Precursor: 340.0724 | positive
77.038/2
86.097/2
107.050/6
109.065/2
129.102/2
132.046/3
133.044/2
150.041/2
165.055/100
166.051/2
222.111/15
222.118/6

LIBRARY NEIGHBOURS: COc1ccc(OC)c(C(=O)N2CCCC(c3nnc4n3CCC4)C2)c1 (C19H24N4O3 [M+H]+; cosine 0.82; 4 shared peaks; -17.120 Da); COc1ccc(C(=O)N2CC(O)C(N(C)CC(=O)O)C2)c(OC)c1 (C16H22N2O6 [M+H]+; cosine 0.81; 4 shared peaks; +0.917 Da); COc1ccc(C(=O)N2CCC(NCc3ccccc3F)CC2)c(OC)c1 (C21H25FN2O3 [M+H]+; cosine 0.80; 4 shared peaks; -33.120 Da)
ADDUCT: [M+Na]+
NEUTRAL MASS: 317.0834
FORMULA: C15H15N3O3S
FRAGMENTS: 165.055 C9H9O3+, 107.050 C7H7O+
RDBE: 10
GROUPS: amide; methoxy; benzene ring; imidazole; thiazole
SMILES: COc1ccc(OC)c(C(=O)NCc2cn3ccsc3n2)c1
INSTRUMENT: Bruker timsTOF Pro 2
COLLISION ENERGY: 40 eV
CCS: 182.5
